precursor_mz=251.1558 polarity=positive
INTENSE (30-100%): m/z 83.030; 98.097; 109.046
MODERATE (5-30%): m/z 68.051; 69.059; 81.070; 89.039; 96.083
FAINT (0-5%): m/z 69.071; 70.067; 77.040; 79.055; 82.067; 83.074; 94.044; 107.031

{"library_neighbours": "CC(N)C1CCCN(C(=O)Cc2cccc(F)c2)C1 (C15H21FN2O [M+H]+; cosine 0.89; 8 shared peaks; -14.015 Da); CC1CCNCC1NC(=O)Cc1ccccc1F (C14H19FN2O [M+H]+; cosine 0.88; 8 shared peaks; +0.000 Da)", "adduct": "[M+H]+", "formula": "C14H19FN2O", "diagnostic_ions": "109.046 = fluorobenzyl, 70.067 = pyrrolinium (proline/pyrrolidine immonium)", "smiles": "C1NCCC1(CC)C(=O)NCc1ccc(F)cc1", "instrument": "Bruker timsTOF Pro 2", "collision_energy": "60 eV", "ccs": "162.9"}
